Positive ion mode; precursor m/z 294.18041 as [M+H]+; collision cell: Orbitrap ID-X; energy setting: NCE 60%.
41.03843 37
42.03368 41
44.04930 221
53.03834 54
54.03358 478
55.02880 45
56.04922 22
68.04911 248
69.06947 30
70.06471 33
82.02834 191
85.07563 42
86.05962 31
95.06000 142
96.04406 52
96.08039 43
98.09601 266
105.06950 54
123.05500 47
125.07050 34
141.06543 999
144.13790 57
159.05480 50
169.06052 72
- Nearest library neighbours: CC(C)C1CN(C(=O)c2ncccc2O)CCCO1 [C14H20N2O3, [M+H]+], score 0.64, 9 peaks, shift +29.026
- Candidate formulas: C10H24ClN7O (+0.2 ppm), C13H25F2N3S (-2.0 ppm), C8H20FN9O2 (+2.5 ppm), C15H23N3O3 (-2.8 ppm), C15H26ClF2N (+3.2 ppm); 6 CHNOPSFCl formulas within 5 ppm
- Chemical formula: C15H23N3O3
- Present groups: amide, piperidine
- SMILES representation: CCOCC1CCCN(C(=O)c2nc(C)c(C)[nH]c2=O)C1
